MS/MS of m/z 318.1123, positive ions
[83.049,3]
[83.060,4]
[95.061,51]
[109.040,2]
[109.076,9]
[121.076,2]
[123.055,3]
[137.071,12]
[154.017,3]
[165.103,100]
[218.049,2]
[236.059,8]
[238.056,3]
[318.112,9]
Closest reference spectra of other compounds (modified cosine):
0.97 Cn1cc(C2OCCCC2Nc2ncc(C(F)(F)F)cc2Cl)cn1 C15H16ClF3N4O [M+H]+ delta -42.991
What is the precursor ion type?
[M+H]+
Formula:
C15H16ClN5O
Output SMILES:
Cn1cc(C2OCCCC2Nc2ncc(C#N)cc2Cl)cn1
Which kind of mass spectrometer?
Bruker timsTOF Pro 2
Collision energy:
20/40/60 eV combined
Collision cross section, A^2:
177.9
